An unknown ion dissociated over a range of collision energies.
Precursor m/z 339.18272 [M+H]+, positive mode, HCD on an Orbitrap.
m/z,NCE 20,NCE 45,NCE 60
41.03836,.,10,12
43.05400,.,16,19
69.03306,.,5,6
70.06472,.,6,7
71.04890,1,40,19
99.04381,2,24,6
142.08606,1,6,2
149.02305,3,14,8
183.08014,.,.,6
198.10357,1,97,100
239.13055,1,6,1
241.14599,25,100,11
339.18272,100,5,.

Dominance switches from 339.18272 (C16H24FN4O3+) to 198.10357 (C9H13FN3O+) across the collision energy range.
1. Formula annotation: C16H23FN4O3
2. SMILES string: CC(C)c1nc(N2CCN(C(=O)C3CCOC3)CC2)[nH]c(=O)c1F
